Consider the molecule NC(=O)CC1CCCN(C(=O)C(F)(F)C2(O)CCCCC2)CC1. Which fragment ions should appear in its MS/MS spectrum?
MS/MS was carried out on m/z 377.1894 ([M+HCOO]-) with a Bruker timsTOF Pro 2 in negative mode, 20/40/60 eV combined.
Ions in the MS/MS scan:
m/z 94.0119; 48 / 190.1042; 56 / 233.1114; 667 / 291.1727; 66 / 331.1855; 999 / 377.1889; 71.
